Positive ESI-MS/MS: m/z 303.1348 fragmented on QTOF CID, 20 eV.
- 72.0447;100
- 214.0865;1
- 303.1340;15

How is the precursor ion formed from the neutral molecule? [M+H]+
Composition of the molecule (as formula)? C16H18N2O4
Predicted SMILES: CN(C)C(=O)Oc1ccc2cccc(OC(=O)N(C)C)c2c1
Compound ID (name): 8-[(dimethylcarbamoyl)oxy]naphthalen-2-yl N,N-dimethylcarbamate
